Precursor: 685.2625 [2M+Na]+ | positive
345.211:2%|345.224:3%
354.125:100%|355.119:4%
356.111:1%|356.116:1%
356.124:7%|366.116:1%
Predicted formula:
C17H21N3O2S
Precursor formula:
C34H42N6NaO4S2+
Instrument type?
Bruker timsTOF Pro 2
CE:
40 eV
Collision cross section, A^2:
248.2
